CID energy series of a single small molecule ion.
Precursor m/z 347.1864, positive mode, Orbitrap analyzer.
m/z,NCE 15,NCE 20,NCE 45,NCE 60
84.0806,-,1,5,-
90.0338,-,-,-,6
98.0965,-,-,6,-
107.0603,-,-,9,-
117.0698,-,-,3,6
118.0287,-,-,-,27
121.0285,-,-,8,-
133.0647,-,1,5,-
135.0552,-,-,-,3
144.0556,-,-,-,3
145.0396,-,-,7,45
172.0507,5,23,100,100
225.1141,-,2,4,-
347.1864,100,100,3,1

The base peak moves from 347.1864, C21H23N4O+, at the lowest energy to 172.0507, C9H6N3O+, at the highest.
Q: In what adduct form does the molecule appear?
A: [M+H]+
Q: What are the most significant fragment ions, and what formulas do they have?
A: 172.0507 C9H6N3O+, 118.0287 C7H4NO+
Q: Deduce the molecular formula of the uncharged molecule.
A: C21H22N4O
Q: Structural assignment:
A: CC1(c2ccccc2)CCN(C(=O)c2ccc(-n3cncn3)cc2)CC1
